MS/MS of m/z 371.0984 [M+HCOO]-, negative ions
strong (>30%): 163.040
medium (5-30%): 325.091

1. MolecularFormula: C15H18O8
2. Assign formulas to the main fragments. 163.040 C9H7O3-
3. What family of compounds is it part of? Carbohydrates and carbohydrate conjugates
4. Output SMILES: O=C(O)C=Cc1ccc(OC2OC(CO)C(O)C(O)C2O)cc1
5. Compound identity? 4-O-beta-D-glucosyl-4-coumaric acid
6. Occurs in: Ribes rubrum, Ribes nigrum, Picea abies, Onobrychis viciifolia and others
7. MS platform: Orbitrap ID-X
8. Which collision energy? NCE 15
